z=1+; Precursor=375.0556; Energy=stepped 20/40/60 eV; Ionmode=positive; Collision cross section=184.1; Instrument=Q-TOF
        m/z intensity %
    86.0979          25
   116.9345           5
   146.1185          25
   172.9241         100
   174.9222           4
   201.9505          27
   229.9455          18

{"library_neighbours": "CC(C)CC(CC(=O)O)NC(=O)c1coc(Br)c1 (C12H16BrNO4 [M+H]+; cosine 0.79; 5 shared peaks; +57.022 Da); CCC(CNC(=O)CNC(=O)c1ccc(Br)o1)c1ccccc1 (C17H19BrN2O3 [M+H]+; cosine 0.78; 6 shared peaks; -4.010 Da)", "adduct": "[M+H]+", "formula": "C14H19BrN2O5", "precursor_ion": "C14H20BrN2O5+", "fragments": "201.9505 C6H5BrNO2+; 172.9241 C5H2BrO2+; 146.1185 C7H16NO2+", "smiles": "Brc1ccc(C(=O)NCC(=O)NC(CC(C)C)C(=O)OC)o1"}
